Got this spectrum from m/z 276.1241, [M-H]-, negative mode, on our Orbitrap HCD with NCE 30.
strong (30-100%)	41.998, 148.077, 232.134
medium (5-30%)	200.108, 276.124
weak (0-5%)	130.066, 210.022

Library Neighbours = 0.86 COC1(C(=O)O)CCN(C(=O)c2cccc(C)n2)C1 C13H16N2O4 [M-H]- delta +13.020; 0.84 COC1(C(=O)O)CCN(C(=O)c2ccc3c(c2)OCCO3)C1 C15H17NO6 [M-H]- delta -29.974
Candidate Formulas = C15H19NO4 (-0.1 ppm), C13H21F2NOS (+0.7 ppm), C8H19N7O2S (-2.6 ppm), C12H20FNO5 (-4.2 ppm), C16H15N5 (-4.9 ppm); 10 CHNOPSFCl formulas within 5 ppm
Formula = C15H19NO4
Neutral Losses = CO2 (carbon dioxide) to 232.134
Diagnostic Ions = 41.998 = cyanate
Rdbe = 7
Smiles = CCc1ccccc1C(=O)N1CCC(OC)(C(=O)O)C1
